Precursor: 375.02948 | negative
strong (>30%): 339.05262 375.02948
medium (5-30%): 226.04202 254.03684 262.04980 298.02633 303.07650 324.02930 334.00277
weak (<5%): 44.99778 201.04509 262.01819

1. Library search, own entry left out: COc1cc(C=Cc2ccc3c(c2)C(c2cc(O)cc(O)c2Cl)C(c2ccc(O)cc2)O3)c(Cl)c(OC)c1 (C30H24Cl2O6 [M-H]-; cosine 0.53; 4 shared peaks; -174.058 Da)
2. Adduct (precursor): [M-H]-
3. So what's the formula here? C18H14Cl2N2O3
4. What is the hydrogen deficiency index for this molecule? 12
5. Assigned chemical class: Benzenoids > Benzene and substituted derivatives > Benzoic acids and derivatives
6. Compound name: FB23
7. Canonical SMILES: Cc1noc(C)c1-c1cc(Cl)c(Nc2ccccc2C(=O)O)c(Cl)c1
8. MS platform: Orbitrap ID-X
9. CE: merged NCE 20/30/60
